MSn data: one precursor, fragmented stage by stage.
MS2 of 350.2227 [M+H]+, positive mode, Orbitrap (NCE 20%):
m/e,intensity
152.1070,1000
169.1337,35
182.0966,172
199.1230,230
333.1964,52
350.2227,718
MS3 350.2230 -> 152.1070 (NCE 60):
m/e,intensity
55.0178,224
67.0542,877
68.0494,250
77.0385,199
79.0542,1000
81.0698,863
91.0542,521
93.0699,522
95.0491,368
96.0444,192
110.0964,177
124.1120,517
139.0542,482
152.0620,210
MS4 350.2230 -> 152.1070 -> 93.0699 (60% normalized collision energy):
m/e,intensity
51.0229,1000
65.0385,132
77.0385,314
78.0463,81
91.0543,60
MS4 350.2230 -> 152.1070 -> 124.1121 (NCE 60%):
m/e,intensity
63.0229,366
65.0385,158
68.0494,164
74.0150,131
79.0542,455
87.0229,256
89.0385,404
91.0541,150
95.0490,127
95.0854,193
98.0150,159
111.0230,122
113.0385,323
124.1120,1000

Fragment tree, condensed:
C22H28N3O+ -(C13H14N2)-> C9H14NO+ -(C2H5NO)-> C7H9+
C22H28N3O+ -(C13H14N2)-> C9H14NO+ -(CO)-> C8H14N+
Q: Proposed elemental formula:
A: C22H27N3O
Q: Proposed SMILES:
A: CC(NC(=O)CC1CC2CCC(C1)N2)c1ccc(-c2ccncc2)cc1
